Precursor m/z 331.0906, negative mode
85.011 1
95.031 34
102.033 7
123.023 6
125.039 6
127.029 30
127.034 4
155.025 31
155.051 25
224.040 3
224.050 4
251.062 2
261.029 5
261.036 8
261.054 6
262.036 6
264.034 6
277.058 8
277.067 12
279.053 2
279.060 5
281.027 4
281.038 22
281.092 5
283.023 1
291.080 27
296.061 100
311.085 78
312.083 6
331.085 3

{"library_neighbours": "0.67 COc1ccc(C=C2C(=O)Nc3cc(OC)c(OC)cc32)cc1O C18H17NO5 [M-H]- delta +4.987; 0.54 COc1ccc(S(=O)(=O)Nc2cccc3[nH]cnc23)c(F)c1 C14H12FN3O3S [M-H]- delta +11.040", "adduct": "[M-H]-", "candidate_formulas": "C11H22ClFN2O4S (+1.8 ppm), C17H14F2N2O3 (+1.9 ppm), C16H16N2O6 (-8.9 ppm); 80 CHNOPSFCl formulas within 10 ppm", "formula": "C17H14F2N2O3", "neutral_losses": "FH (hydrogen fluoride) to 311.085", "smiles": "COc1ccc(F)c(C(=O)NCc2cc(C#N)ccc2F)c1OC", "name": "N-[(5-cyano-2-fluorophenyl)methyl]-6-fluoro-2,3-dimethoxybenzamide", "instrument": "Bruker timsTOF Pro 2", "collision_energy": "20 eV", "ccs": "183.7"}
